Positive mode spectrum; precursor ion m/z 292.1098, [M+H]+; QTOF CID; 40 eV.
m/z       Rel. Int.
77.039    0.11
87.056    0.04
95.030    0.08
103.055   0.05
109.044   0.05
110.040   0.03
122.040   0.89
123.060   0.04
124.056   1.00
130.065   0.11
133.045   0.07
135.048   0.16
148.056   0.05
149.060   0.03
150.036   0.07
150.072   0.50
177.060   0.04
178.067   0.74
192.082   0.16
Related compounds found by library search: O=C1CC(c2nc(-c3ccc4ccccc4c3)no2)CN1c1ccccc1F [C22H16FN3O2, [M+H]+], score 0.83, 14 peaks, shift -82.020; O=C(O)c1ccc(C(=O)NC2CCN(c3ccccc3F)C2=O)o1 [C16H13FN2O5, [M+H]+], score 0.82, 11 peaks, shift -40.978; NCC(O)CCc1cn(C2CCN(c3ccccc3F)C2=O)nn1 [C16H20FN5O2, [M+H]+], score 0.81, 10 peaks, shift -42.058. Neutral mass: 291.1019. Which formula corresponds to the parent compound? C14H14FN3O3. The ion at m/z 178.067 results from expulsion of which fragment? C4H6N2O2. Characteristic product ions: 109.044 = fluorobenzyl, 77.039 = phenyl. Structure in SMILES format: COCc1noc(C2CC(=O)N(c3ccccc3F)C2)n1.
